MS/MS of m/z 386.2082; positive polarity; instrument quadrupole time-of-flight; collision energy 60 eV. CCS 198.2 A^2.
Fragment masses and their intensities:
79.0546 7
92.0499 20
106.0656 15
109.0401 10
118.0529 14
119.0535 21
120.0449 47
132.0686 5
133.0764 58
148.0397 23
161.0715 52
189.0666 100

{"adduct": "[M+H]+", "formula": "C21H27N3O4", "smiles": "Cc1ccc(-c2nn(C)cc2C(=O)N2CCC3CC(CC(=O)O)CCC3C2)o1"}
